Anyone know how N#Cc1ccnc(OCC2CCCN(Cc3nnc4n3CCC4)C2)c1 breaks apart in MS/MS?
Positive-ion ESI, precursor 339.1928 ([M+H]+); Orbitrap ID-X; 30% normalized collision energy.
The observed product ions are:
Large, >30% | 230.1289 [C13H16N3O+]
Medium, 5-30% | 58.0648 [C3H8N+],219.1606 [C12H19N4+]
Small, <5% | 80.0490 [C5H6N+],110.0960 [C7H12N+],163.0863 [C9H11N2O+]
